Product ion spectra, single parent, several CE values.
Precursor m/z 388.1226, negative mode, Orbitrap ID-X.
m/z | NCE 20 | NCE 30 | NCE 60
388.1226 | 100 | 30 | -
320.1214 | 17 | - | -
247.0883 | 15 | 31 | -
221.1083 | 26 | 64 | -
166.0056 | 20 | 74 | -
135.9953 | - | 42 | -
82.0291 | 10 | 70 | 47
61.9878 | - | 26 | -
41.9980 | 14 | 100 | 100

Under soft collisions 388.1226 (C20H20ClFN3O2-) leads; under hard collisions 41.9980 (CNO-) leads.
Which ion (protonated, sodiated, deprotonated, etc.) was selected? [M-H]-. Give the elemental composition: C20H21ClFN3O2. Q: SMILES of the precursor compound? O=C(NCc1ccc(Cl)cc1)NCC1CC(=O)N(Cc2ccc(F)cc2)C1.
